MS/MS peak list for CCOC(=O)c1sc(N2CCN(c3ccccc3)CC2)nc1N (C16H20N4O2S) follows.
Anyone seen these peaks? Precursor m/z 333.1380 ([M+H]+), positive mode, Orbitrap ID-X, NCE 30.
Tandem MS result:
TALL (> 30 %): 287.0961 [C14H15N4OS+] 333.1377 [C16H21N4O2S+]. MEDIUM (5–30 %): 168.0222 [C6H6N3OS+] 214.0644 [C8H12N3O2S+] 261.1167 [C13H17N4S+]. SHORT (≤ 5 %): 120.0804 [C8H10N+] 142.0432 [C5H8N3S+] 161.1068 [C10H13N2+] 186.0130 211.9928 259.1007 [C13H15N4S+].
